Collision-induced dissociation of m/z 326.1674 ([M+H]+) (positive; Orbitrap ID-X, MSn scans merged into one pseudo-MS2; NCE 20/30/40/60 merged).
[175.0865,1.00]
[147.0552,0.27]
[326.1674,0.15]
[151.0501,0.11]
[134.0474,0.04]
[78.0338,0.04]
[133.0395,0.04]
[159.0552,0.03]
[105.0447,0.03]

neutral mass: 325.1602
candidate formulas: C16H21F2N3O2 (-0.2 ppm), C11H27N5O2S2 (-1.5 ppm), C13H22F3N3O3 (-3.7 ppm), C12H28N3O3PS (+3.8 ppm), C9H18F3N9O (+4.6 ppm); 16 CHNOPSFCl formulas within 5 ppm
formula: C16H21F2N3O2
precursor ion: C16H22F2N3O2+
smiles: O=C(Nc1cnc2c(c1)CCCC2)N1CCC(F)(F)C(CO)C1
